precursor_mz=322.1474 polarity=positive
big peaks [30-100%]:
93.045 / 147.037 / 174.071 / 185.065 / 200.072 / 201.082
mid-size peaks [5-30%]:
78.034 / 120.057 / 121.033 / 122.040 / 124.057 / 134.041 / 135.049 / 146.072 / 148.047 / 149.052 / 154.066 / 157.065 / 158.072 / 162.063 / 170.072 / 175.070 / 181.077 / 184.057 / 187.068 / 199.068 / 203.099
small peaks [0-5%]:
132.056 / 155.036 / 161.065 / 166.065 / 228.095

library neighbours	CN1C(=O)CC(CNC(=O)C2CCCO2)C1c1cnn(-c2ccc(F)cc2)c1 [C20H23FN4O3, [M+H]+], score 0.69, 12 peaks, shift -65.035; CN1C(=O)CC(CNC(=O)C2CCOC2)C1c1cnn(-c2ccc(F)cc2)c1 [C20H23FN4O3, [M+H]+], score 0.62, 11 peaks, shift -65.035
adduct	[M+H]+
formula	C18H16FN5
fragments	201.082 C12H10FN2+, 185.065 C12H8FN+, 147.037 C8H4FN2+
smiles	N#Cc1c(F)cccc1N1CCC(c2nnc3ccccn23)CC1
name	2-fluoro-6-(4-{[1,2,4]triazolo[4,3-a]pyridin-3-yl}piperidin-1-yl)benzonitrile
instrument	Bruker timsTOF Pro 2
collision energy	60 eV
ccs	171.2
